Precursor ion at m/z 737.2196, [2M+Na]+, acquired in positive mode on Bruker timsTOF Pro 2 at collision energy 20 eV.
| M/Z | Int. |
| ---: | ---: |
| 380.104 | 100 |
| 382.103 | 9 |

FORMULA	C18H19N3O3S
